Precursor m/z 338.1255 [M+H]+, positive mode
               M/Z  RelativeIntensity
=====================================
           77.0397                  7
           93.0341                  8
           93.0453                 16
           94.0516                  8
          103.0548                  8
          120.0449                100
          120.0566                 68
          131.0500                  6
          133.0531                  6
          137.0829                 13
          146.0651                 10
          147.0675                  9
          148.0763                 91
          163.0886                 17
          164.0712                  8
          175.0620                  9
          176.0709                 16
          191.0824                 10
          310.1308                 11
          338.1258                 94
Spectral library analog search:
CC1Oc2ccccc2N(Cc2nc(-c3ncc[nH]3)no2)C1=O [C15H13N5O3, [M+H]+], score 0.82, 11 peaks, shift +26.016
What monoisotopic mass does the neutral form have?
337.1175
Possible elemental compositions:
C14H16FN5O4 (-1.2 ppm), C17H15N5O3 (+2.2 ppm), C15H12FN9 (-5.2 ppm), C12H21F2N5S2 (-7.2 ppm), C9H22F2N3O6P (-9.5 ppm); 59 CHNOPSFCl formulas within 10 ppm
Which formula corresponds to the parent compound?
C17H15N5O3
Note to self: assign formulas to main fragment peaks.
310.1308 C16H16N5O2+; 176.0709 C10H10NO2+; 175.0620 C8H7N4O+; 148.0763 C9H10NO+; 147.0675 C7H7N4+; 120.0449 C7H6NO+; 103.0548 C8H7+; 93.0453 C5H5N2+
Diagnostic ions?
77.0397 = phenyl
Best-matching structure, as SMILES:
Cc1ccnc(-c2noc(CN3C(=O)C(C)Oc4ccccc43)n2)n1
Instrument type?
Bruker timsTOF Pro 2
Energy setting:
20/40/60 eV combined
Collision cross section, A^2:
182.5
